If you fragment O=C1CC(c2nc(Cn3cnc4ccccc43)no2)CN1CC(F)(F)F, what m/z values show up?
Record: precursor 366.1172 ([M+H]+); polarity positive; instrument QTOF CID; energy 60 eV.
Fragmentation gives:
| m/z | rel. int. | ion |
|---|---|---|
| 77.039 | 5 |  |
| 91.042 | 5 |  |
| 104.050 | 14 |  |
| 110.022 | 11 | C3H3F3N+ |
| 118.053 | 79 |  |
| 119.061 | 50 |  |
| 131.061 | 100 |  |
| 138.053 | 8 | C5H7F3N+ |
| 144.069 | 6 |  |
| 146.042 | 9 |  |
| 146.072 | 8 |  |
| 156.056 | 6 |  |
| 158.072 | 46 |  |
| 166.049 | 4 | C6H7F3NO+ |
| 174.067 | 22 |  |
| 227.094 | 5 |  |
Ion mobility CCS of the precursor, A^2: 172.2
